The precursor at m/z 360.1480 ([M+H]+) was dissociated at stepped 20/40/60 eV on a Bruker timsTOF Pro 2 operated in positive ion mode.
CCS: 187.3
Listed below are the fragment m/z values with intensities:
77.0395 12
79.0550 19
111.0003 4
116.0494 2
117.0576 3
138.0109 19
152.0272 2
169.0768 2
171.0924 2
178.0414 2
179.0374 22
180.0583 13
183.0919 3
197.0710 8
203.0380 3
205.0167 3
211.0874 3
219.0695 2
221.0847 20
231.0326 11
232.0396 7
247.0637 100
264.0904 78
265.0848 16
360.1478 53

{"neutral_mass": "359.1401", "precursor_ion": "C19H23ClN3O2+", "fragments": "264.0904 C13H15ClN3O+, 247.0637 C13H12ClN2O+, 221.0847 C12H14ClN2+, 179.0374 C9H8ClN2+, 79.0550 C6H7+", "diagnostic_ions": "77.0395 = phenyl", "formula": "C19H22ClN3O2", "rdbe": "10", "groups": "amide; alcohol; benzene ring; pyrazole; aryl chloride", "smiles": "CC(C)c1c(C(=O)NC2C=CC(CO)C2)cnn1-c1ccccc1Cl"}
